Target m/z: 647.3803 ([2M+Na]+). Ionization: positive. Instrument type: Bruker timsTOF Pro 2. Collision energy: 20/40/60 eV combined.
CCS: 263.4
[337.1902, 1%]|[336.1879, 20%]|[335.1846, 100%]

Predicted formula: C18H24N4O
Identify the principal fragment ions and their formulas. 335.1846 C18H24N4NaO+
